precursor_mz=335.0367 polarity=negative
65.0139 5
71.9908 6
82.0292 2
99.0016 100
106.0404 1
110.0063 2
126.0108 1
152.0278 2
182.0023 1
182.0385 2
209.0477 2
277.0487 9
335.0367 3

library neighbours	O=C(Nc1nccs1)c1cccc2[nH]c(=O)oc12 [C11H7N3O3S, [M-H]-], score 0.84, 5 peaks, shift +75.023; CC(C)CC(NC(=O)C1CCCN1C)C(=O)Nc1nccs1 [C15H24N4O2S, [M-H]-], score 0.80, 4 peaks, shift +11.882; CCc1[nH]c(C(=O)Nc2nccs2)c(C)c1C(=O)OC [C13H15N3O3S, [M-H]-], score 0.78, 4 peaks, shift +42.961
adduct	[M-H]-
formula	C14H13ClN4O2S
precursor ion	C14H12ClN4O2S-
fragments	99.0016 C3H3N2S-, 65.0139 C3HN2-
groups	amide; urea; benzene ring; thiazole; aryl chloride
smiles	O=C(CN1CCN(c2cccc(Cl)c2)C1=O)Nc1nccs1
instrument	Orbitrap ID-X
collision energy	45% (normalized)
